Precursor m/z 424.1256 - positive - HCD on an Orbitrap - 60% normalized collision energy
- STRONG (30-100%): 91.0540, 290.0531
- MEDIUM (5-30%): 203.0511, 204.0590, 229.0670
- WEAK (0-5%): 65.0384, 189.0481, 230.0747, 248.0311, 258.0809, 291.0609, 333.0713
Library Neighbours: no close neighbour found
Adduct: [M+H]+
Formula: C21H21N5OS2
Precursor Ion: C21H22N5OS2+
Smiles: CC(=O)CSc1nnc(-c2sc3nc(C)cc(C)c3c2N)n1Cc1ccccc1
